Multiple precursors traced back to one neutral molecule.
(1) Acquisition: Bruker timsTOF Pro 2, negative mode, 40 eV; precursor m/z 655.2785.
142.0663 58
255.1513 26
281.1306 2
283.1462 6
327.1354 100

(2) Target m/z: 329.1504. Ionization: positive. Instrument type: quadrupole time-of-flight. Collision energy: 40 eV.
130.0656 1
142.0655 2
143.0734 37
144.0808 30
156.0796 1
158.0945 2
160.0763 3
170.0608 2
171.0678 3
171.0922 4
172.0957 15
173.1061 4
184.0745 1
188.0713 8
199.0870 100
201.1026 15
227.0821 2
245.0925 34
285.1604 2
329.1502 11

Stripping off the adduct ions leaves 328.1429 from 655.2785 as [2M-H]-; 328.1431 from 329.1504 as [M+H]+.
{"formula": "C18H20N2O4", "fragments": "from the [2M-H]- precursor, 327.1354 C18H19N2O4-, 283.1462 C17H19N2O2-, 255.1513 C16H19N2O-, 142.0663 C10H8N-", "smiles": "Cc1cc(C(=O)N(CC(=O)O)C2CCOCC2)c2ccccc2n1"}
